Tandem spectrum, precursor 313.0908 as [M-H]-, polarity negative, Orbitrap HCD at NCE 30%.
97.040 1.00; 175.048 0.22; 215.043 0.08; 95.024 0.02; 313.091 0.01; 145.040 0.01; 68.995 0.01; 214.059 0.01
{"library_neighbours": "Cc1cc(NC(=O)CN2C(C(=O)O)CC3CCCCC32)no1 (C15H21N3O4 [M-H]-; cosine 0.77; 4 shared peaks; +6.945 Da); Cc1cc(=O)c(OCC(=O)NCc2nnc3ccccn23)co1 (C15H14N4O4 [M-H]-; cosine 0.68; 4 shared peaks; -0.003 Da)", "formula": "C13H13F3N4O2", "groups": "amide; pyrazole; trifluoromethyl", "smiles": "Cc1cc(NC(=O)Cn2nc(C(F)(F)F)cc2C2CC2)no1"}
